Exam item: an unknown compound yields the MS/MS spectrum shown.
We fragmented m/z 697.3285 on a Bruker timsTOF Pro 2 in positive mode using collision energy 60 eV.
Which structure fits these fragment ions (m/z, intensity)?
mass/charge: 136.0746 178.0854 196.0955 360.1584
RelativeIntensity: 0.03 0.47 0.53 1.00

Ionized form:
[2M+Na]+
Formula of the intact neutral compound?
C18H24FNO4
Resolved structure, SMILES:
CC(Cc1ccccc1F)C(=O)N(CCC(=O)O)CC1CCCO1
